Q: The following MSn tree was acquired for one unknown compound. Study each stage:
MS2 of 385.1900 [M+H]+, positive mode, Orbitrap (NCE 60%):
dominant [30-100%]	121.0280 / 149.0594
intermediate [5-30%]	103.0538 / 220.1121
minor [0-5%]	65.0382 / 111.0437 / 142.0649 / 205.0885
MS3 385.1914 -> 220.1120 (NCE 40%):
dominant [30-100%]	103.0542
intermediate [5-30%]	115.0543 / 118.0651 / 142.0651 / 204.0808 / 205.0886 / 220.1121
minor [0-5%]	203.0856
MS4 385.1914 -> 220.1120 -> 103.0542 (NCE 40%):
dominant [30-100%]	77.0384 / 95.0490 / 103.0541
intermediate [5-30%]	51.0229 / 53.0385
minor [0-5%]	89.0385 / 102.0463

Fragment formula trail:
C25H25N2O2+ -(C9H11NO2)-> C16H14N+ -(C8H7N)-> C8H7+
1. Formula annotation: C25H24N2O2
2. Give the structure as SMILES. [nH]1cc(C(CNC(=O)c2ccc(OCC)cc2)c2ccccc2)c2ccccc12
